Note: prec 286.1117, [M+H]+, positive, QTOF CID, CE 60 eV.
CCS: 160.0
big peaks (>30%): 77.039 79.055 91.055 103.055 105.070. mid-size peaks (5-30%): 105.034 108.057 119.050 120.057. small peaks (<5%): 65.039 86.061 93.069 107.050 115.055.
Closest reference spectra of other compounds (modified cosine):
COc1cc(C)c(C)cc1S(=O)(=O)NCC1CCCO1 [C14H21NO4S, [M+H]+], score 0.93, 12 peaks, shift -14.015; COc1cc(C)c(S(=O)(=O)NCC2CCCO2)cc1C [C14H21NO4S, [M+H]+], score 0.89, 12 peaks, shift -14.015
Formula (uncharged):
C13H19NO4S
Exercise: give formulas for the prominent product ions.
105.070 C8H9+, 91.055 C7H7+, 77.039 C6H5+
Which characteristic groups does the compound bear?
methoxy; sulfonamide; benzene ring; morpholine
Translate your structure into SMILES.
COc1cc(C)c(C)cc1S(=O)(=O)N1CCOCC1
